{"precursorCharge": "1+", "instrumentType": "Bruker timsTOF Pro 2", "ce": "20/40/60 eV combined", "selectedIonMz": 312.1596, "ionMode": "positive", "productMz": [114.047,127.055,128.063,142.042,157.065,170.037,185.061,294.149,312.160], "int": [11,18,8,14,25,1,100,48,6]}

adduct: [M+H]+
neutral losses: H2O (water) to 294.149
formula: C19H21NO3
smiles: COc1ccc(C(=O)N2CCC(O)(C3CC3)C2)c2ccccc12
name: 3-cyclopropyl-1-(4-methoxynaphthalene-1-carbonyl)pyrrolidin-3-ol
